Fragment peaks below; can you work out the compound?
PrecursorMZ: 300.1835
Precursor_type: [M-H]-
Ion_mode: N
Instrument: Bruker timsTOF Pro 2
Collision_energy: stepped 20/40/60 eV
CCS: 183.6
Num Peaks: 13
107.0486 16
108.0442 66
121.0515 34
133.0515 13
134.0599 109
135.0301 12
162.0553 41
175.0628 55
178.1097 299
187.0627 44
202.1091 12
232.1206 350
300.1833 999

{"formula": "C16H23N5O", "smiles": "O=C(Nc1cnc(N2CCNCC2)nc1)C1CC2CCCC21", "name": "N-[2-(piperazin-1-yl)pyrimidin-5-yl]bicyclo[3.2.0]heptane-6-carboxamide"}
